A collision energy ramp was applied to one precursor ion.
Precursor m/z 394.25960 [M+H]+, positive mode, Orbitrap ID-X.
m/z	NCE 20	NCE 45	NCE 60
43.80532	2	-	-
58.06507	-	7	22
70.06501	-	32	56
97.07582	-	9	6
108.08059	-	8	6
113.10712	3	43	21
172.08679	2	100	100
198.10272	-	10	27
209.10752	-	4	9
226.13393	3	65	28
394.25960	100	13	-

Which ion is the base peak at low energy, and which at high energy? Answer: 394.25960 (C23H32N5O+) and 172.08679 (C10H10N3+), respectively.
FORMULA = C23H31N5O
SMILES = CN1CCN(CC#CCOC2CCN(c3nc4c(cc3C#N)CCC4)CC2)CC1
